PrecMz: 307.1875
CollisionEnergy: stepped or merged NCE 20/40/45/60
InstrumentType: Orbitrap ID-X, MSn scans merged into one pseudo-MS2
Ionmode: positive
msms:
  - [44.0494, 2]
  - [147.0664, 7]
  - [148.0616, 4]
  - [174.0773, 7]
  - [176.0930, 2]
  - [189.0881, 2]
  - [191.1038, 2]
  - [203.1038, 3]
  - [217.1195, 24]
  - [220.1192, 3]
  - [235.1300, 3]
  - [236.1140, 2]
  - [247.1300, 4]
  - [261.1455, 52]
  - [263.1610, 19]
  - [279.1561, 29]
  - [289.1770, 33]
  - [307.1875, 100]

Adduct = [M+H]+
Neutral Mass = 306.1804
Precursor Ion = C14H23N6O2+
Fragments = 289.1770 C14H21N6O+, 279.1561 C12H19N6O2+, 263.1610 C12H19N6O+, 261.1455 C12H17N6O+, 217.1195 C10H13N6+
Neutral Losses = H2O (water) to 289.1770, C2H4 (ethylene) to 279.1561
Formula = C14H22N6O2
Rdbe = 7
Groups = alcohol, morpholine, pyrazole, pyrimidine
Smiles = CCN(CCO)c1nc(N2CCOCC2)c2cnn(C)c2n1
